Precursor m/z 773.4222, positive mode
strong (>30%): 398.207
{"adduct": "[2M+Na]+", "formula": "C20H29N3O4", "instrument": "Bruker timsTOF Pro 2", "collision_energy": "60 eV", "ccs": "283.8"}
